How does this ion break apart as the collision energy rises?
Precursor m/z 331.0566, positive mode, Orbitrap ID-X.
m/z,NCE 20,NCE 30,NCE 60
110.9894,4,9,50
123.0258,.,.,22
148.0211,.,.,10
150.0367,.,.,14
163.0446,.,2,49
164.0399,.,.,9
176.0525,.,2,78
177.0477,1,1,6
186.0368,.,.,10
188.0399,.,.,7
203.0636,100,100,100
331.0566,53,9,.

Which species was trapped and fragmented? [M+H]+. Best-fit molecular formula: C16H14N2O2S2. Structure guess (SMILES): Cc1cccc2sc(N3CC(OC(=O)c4ccsc4)C3)nc12.
